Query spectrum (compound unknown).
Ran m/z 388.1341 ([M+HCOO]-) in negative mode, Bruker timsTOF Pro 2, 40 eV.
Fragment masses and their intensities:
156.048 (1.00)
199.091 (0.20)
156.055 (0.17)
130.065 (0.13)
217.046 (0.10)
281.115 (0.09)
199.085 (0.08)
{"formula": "C18H21N3O2S", "groups": "amide, thioether, benzene ring, indole", "smiles": "Cn1c(C(=O)N2CSCC2C(=O)NCC2CC2)cc2ccccc21"}
